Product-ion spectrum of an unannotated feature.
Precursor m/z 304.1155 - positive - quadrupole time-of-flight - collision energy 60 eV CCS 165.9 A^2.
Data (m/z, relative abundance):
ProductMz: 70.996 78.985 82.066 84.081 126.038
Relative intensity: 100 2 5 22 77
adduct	[M+H]+
diagnostic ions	84.081 = tetrahydropyridinium (piperidine type)
formula	C12H21N3O2S2
rdbe	4
smiles	CCc1nc(CNC2CCN(S(C)(=O)=O)CC2)cs1
